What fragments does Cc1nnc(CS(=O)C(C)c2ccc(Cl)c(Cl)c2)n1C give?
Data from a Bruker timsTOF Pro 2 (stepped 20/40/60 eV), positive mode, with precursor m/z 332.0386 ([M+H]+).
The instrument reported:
111.0797(100%) | 142.0427(3%) | 159.0466(7%)
160.0544(54%) | 172.9925(2%)
Collision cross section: 160.9
